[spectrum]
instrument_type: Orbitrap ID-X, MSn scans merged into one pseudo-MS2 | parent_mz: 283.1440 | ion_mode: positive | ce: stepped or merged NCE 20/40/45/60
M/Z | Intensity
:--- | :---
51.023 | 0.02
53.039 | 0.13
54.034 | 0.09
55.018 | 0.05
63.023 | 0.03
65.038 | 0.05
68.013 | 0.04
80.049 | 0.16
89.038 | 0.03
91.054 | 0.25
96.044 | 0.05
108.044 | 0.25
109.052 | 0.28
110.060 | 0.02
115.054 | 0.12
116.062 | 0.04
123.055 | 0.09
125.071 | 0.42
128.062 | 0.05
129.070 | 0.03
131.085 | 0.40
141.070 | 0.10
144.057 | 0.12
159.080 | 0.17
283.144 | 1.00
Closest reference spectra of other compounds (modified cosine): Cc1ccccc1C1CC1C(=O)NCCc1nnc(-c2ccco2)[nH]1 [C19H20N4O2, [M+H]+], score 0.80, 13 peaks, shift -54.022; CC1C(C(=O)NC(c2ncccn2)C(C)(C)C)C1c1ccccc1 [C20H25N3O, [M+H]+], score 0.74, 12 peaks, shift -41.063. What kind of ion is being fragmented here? [M+H]+. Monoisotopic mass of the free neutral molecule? 282.1368. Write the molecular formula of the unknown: C17H18N2O2. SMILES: CC1(c2ccccc2)CC1C(=O)NCc1cncc(O)c1.
